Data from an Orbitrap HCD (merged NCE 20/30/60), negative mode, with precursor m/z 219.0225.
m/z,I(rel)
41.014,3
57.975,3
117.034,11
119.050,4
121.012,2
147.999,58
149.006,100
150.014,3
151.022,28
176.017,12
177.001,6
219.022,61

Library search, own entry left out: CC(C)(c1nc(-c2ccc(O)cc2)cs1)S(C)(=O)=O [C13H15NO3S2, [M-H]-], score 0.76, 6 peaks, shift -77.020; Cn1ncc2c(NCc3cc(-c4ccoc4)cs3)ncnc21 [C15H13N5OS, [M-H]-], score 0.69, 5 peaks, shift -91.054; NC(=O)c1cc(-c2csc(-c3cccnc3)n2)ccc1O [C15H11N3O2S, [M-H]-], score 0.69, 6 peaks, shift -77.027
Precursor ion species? [M-H]-
Formulas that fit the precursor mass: C7H12ClF3S (-1.2 ppm), C8H10FO4P (-1.4 ppm), C9H10ClFO3 (-2.2 ppm), C12H9ClO2 (+3.0 ppm), C10H8N2O2S (-4.0 ppm); 10 CHNOPSFCl formulas within 5 ppm
Deduce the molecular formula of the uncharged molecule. C10H8N2O2S
Q: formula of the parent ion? C10H7N2O2S-
Label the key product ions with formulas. 151.022 C8H7OS-; 149.006 C8H5OS-; 147.999 C8H4OS-
Rings/DBs: 8
Structural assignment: NC1=NC(=O)C(=Cc2ccc(O)cc2)S1
